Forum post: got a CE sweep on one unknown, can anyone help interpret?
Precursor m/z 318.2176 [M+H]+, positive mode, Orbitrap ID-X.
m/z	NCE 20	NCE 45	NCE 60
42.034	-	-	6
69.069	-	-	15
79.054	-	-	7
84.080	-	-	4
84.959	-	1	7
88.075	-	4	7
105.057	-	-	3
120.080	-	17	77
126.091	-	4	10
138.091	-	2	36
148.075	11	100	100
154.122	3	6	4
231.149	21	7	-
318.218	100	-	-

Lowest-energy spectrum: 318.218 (C18H28N3O2+) on top. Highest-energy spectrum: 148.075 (C9H10NO+) on top.
Fragments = 231.149 C14H19N2O+, 148.075 C9H10NO+, 138.091 C8H12NO+, 120.080 C8H10N+, 69.069 C5H9+
Formula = C18H27N3O2
Smiles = CN(C)c1cccc(C(=O)NCC2(N3CCOCC3)CCC2)c1
